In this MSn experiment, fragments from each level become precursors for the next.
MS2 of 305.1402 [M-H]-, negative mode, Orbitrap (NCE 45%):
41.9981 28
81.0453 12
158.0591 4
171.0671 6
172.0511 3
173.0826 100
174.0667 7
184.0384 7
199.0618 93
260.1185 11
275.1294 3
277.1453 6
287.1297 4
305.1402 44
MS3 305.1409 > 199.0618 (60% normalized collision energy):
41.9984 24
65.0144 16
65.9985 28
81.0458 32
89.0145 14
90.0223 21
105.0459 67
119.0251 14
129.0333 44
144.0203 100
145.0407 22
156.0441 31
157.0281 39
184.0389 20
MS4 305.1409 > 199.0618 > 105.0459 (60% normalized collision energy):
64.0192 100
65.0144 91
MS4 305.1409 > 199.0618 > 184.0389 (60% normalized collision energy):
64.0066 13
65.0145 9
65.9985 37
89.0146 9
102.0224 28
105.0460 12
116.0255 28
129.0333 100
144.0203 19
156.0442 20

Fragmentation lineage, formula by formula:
C18H17N4O- -(C8H10)-> C10H7N4O- -(C4H2N2O)-> C6H5N2-
C18H17N4O- -(C8H10)-> C10H7N4O- -(CH3)-> C9H4N4O-
Formula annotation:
C18H18N4O
Predicted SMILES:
Cc1ccc(C)c(C(=O)Nc2ccc(-n3ccnc3C)nc2)c1
